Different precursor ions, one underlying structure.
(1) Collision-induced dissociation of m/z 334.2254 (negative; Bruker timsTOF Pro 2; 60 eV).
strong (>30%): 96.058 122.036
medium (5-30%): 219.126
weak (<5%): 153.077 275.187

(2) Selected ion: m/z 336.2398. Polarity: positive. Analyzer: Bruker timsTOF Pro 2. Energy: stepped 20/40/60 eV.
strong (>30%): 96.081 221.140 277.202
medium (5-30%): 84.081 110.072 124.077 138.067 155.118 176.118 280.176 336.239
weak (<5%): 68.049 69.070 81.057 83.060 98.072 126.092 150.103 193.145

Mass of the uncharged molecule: 335.2327 from 334.2254 as [M-H]-; 335.2325 from 336.2398 as [M+H]+.
Question: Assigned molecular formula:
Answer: C17H29N5O2
Question: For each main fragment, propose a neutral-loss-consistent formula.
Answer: from the [M-H]- precursor, 219.126 C11H15N4O-, 122.036 C5H4N3O-, 96.058 C4H6N3-
Question: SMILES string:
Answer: Cc1cc(NC(=O)CN2CCCCC2CC(N)=O)n(C(C)(C)C)n1
Question: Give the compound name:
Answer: N-(1-tert-butyl-3-methyl-1H-pyrazol-5-yl)-2-[2-(carbamoylmethyl)piperidin-1-yl]acetamide
